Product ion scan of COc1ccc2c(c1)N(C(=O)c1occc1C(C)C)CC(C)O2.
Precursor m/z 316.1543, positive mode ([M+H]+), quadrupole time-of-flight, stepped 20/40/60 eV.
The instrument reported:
79.0543 [129] C6H7+, 81.0699 [126] C6H9+, 91.0546 [214] C7H7+, 109.0288 [230] C6H5O2+, 109.0653 [137] C7H9O+, 137.0603 [885] C8H9O2+, 150.0555 [156] C8H8NO2+, 163.0632 [152] C9H9NO2+, 178.0869 [1000] C10H12NO2+, 206.0816 [291] C11H12NO3+, 316.1547 [365] C18H22NO4+
